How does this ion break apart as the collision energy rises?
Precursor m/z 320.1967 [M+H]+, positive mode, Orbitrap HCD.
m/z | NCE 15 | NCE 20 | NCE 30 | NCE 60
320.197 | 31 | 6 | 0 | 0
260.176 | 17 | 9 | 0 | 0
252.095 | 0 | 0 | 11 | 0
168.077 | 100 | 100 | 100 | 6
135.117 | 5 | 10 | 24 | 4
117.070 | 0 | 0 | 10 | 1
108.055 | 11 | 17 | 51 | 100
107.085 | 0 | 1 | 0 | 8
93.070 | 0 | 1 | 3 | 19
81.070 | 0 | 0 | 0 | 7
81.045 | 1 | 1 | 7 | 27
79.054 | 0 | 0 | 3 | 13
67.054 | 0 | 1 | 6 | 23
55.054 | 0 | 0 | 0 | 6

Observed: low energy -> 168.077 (C7H10N3O2+) base peak; high energy -> 108.055 (C5H6N3+) base peak.
FORMULA	C17H25N3O3
SMILES	COC(=O)C1c2cn[nH]c2CN1C(=O)CCC1CCCCCC1
